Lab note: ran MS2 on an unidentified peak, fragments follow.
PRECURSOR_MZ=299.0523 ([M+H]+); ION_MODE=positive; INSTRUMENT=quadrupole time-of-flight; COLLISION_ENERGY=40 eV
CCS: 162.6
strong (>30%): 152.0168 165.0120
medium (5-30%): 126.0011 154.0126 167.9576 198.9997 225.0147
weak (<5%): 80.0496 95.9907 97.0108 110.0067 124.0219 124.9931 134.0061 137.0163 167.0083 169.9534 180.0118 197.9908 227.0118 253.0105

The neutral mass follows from [M+H]+ as 299.0523 - 1.0073 = 298.0450 Da.
For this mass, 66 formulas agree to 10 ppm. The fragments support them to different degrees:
C10H8F2N6OS +0.6 ppm, 83%
C12H14N2O3S2 +1.5 ppm, 91%
C7H9F3N6O2S -3.2 ppm, 83%
C8H13F2N4O2PS -4.9 ppm, 88%
On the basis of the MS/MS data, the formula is C12H14N2O3S2 (+1.5 ppm; 7 rings and double bonds).
Formulas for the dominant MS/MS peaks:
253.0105 C10H9N2O2S2+, loss of ethanol (C2H6O)
225.0147 C9H9N2OS2+, loss of C3H6O2
198.9997 C7H7N2OS2+, loss of C5H8O2
167.9576 C6H2NOS2+, loss of C6H13NO2
165.0120 C7H5N2OS+, loss of C5H10O2S
Bond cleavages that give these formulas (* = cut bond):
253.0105 *C(=O)C(C)Sc1nc2ccsc2c(=O)n1C
225.0147 *C(C)Sc1nc2ccsc2c(=O)n1C
198.9997 *Sc1nc2ccsc2c(=O)n1C
165.0120 *c1nc2ccsc2c(=O)n1C
Record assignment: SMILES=O(CC)C(=O)C(C)Sc1nc2ccsc2c(=O)n1C; formula=C12H14N2O3S2
